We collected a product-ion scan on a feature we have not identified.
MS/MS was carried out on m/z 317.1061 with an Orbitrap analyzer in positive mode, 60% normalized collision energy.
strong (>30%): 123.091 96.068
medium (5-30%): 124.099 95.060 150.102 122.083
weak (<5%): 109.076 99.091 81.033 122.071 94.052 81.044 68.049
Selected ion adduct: [M+H]+. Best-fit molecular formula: C15H16N4O2S. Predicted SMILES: CCn1cnc2c1CN(S(=O)(=O)c1ccc(C#N)cc1)CC2. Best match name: 4-({3-ETHYL-3H,4H,5H,6H,7H-IMIDAZO[4,5-C]PYRIDIN-5-YL}SULFONYL)BENZONITRILE.
